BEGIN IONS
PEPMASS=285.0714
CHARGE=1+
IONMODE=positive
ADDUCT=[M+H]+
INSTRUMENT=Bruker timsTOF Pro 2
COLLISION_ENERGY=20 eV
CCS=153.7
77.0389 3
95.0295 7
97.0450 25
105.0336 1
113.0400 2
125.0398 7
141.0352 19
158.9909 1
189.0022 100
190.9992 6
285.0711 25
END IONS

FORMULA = C12H13FN2O3S
NAME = 1-(5-fluoro-2-methoxybenzenesulfonyl)-3,5-dimethyl-1H-pyrazole
SMILES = c1cc(F)cc(S(=O)(=O)n2nc(C)cc2C)c1OC
